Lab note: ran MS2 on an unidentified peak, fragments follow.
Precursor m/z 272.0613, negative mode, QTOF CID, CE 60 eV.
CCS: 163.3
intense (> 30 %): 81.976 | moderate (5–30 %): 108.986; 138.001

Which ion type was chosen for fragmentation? [M-H]-
Based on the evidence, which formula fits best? C12H11N5OS
Proper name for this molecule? 3-(methylsulfanyl)-4-(3-phenyl-1,2,4-oxadiazol-5-yl)-1H-pyrazol-5-amine
Suggested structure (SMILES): CSc1n[nH]c(N)c1-c1nc(-c2ccccc2)no1
